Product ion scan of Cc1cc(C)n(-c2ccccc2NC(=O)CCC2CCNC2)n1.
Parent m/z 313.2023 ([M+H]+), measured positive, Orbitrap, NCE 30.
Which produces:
188.118/100% [C11H14N3+]  126.091/34% [C7H12NO+]  82.065/20% [C5H8N+]  147.092/2%
